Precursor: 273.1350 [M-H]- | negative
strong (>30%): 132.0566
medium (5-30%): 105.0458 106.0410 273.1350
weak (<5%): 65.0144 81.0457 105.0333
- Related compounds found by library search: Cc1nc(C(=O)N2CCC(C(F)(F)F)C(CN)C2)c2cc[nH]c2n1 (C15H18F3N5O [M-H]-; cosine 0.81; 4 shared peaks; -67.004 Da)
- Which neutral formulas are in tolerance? C11H22ClF3N2 (-0.3 ppm), C14H26OS2 (-0.8 ppm), C14H18N4O2 (-2.6 ppm); 7 CHNOPSFCl formulas within 5 ppm
- Assigned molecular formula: C14H18N4O2
- Tentative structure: CC1(NC(=O)Nc2ccn3ccnc3c2)CCCOC1
- Instrument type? Orbitrap ID-X, MSn scans merged into one pseudo-MS2
- Energy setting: stepped or merged NCE 15/20/40/60
